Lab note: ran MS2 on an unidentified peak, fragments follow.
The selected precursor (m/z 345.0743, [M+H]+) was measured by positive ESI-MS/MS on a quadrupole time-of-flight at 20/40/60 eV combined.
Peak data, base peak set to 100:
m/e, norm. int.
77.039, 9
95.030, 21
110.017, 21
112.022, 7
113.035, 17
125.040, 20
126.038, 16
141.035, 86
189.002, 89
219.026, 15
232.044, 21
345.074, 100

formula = C14H17FN2O3S2
smiles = COc1ccc(S(=O)(=O)N(C)CCc2ncc(C)s2)c(F)c1
